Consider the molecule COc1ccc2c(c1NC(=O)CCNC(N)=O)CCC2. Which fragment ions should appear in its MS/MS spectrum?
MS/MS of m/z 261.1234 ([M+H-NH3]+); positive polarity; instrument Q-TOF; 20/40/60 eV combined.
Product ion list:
70.030 : 2 [C3H4NO+]
91.054 : 2 [C7H7+]
98.025 : 5 [C4H4NO2+]
103.054 : 3 [C8H7+]
104.062 : 9 [C8H8+]
115.055 : 3 [C9H7+]
117.059 : 4 [C8H7N+]
120.082 : 4 [C8H10N+]
130.066 : 2 [C9H8N+]
131.050 : 6 [C9H7O+]
132.060 : 6
132.081 : 5 [C9H10N+]
148.077 : 4 [C9H10NO+]
149.084 : 43 [C9H11NO+]
164.108 : 100 [C10H14NO+]
190.086 : 2 [C11H12NO2+]
243.114 : 3 [C14H15N2O2+]
261.122 : 4 [C14H17N2O3+]
